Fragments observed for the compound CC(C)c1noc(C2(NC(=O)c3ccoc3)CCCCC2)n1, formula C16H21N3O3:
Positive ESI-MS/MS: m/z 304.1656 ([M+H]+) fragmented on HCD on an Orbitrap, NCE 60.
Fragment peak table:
strong (>30%): 95.0123 81.0695
medium (5-30%): 193.1332
weak (<5%): 69.0331 109.0644 79.0538 112.0388
